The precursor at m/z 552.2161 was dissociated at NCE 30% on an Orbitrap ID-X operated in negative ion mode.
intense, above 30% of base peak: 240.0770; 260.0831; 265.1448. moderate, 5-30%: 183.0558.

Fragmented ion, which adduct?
[M-H]-
What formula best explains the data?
C30H28FN7O3
Key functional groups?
amide, urea, benzene ring, pyridine, pyrazole, aryl fluoride
Identify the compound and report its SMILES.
CNC(=O)c1cc(Oc2ccc(NC(=O)Nc3cc(C(C)(C)C)nn3-c3ccc4ncccc4c3)c(F)c2)ccn1
Which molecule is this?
Rebastinib
